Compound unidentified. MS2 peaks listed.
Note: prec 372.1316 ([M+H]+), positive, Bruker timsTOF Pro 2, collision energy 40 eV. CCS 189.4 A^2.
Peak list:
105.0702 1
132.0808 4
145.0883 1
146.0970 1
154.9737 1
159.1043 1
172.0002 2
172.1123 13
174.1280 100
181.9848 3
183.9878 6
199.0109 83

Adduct [M+H]+ -> M = 372.1316 - 1.0073 = 371.1243 Da
94 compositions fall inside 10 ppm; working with C18H21N5S2 (+1.3 ppm; RDBE 11).
Breaking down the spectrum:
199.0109 C6H7N4S2+, loss of C12H15N
183.9878 C5H4N4S2+, loss of C13H18N
181.9848 C6H4N3S2+, loss of C12H18N2
174.1280 C12H16N+, loss of C6H6N4S2
172.1123 C12H14N+, loss of C6H8N4S2
132.0808 C9H10N+, loss of C9H12N4S2
Spectrum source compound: CSc1nc2ncnc(NC(C)c3cccc(N4CCCC4)c3)c2s1, C18H21N5S2.
